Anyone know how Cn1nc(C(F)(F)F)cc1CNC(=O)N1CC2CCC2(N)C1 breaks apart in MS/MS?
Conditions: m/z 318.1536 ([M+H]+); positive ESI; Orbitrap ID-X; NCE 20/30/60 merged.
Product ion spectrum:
42.0337; 5,
55.0540; 14,
67.0539; 4,
68.0492; 10,
70.0284; 4,
79.0539; 26,
81.0570; 8,
85.0394; 12,
94.0649; 17,
95.0489; 4,
96.0805; 71,
97.0394; 92,
113.1071; 16,
122.0599; 7,
139.0864; 100,
151.0865; 4,
163.0477; 24,
278.1413; 7,
301.1272; 10,
318.1534; 26
